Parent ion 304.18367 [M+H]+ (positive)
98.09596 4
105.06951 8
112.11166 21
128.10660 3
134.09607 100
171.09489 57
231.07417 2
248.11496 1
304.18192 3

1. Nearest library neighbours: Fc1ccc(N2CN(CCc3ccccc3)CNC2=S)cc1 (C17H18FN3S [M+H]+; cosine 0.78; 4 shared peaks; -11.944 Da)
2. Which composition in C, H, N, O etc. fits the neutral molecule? C17H25N3S
3. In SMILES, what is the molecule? S=C1NCN(CCc2ccccc2)CN1C1CCCCC1
4. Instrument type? Orbitrap ID-X
5. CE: NCE 20
